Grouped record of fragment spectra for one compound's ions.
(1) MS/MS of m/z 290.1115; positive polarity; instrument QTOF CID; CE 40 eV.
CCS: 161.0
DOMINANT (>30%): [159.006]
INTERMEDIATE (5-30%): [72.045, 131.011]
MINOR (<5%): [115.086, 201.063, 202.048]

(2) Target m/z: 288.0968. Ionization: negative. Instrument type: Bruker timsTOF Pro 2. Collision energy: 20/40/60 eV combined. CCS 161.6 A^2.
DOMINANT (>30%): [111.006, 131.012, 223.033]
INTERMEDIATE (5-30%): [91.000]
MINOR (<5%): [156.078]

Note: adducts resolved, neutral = 289.1042 from 290.1115 as [M+H]+, 289.1041 from 288.0968 as [M-H]-.
{"formula": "C12H14F3N3O2", "fragments": "from the [M+H]+ precursor, 202.048 C9H7F3NO+; 159.006 C7H2F3O+; 131.011 C6H2F3+; 115.086 C5H11N2O+; 72.045 C3H6NO+", "smiles": "CN(C)C(=O)NCCNC(=O)c1cc(F)c(F)cc1F", "name": "N-{2-[(dimethylcarbamoyl)amino]ethyl}-2,4,5-trifluorobenzamide"}
